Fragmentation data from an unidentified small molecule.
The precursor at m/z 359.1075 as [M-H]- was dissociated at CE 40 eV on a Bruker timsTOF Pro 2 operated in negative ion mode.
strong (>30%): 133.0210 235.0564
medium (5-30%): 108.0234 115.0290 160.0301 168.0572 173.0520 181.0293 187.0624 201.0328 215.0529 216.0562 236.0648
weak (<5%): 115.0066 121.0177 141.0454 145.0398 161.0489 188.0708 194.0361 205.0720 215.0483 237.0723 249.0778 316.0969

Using [M-H]-, the arithmetic 359.1075 + 1.0073 gives 360.1148 Da for M.
Even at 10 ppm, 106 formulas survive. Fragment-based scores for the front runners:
C16H14F2N6O2 +0.4 ppm, 99%
C17H18FN4O2P -1.0 ppm, 99%
C18H20N2O4S +1.1 ppm, 99%
C15H21FN2O5S -2.1 ppm, 98%
Equal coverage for C16H14F2N6O2 and C18H20N2O4S in the MS/MS; the formula we report is C16H14F2N6O2 (+0.4 ppm, RDBE 12).
MS2 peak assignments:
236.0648 C11H8F2N3O-, loss of C5H5N3O
187.0624 C9H7N4O-, loss of C7H6F2N2O
168.0572 C10H6N3-, loss of C6H7F2N3O2
160.0301 C8H3FN3-, loss of C8H10FN3O2
Thus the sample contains 4-{3-[6-(difluoromethyl)pyridin-3-yl]-1,2,4-oxadiazol-5-yl}-1-(1-methyl-1H-pyrazol-4-yl)pyrrolidin-2-one (C16H14F2N6O2), drawn as Cn1cc(N2CC(c3nc(-c4ccc(C(F)F)nc4)no3)CC2=O)cn1.
